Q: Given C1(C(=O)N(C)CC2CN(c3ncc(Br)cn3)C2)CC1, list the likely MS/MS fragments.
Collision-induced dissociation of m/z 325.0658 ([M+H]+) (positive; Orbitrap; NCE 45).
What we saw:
    m/z (Th)    abundance
-------------------------
      69.033          100
      72.081           12
      84.081           41
     152.107           35
     185.966           67
     225.998           94
     257.040            9
     325.066           10
